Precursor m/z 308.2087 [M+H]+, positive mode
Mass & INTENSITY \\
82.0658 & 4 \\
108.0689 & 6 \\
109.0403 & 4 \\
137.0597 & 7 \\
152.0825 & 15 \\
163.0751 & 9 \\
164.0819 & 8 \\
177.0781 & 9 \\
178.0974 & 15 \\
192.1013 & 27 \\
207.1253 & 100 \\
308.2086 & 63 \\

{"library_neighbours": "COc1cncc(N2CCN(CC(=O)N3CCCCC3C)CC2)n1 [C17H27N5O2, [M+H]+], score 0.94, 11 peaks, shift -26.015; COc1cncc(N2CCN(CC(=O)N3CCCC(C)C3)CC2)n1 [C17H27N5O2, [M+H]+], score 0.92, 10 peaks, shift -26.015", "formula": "C15H25N5O2", "smiles": "CCC(C)NC(=O)CN1CCN(c2cncc(OC)n2)CC1", "instrument": "Bruker timsTOF Pro 2", "collision_energy": "stepped 20/40/60 eV", "ccs": "182.1"}
